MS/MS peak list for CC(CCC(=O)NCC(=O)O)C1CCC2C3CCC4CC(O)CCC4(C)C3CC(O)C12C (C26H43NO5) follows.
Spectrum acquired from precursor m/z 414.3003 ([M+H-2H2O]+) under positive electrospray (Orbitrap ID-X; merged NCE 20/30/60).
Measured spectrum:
{"ms2": [[100.0755, 100, "C5H10NO+"], [120.0808, 49, "C8H10N+"], [138.0912, 46, "C8H12NO+"], [121.0647, 36, "C8H9O+"], [119.0853, 25, "C9H11+"]]}
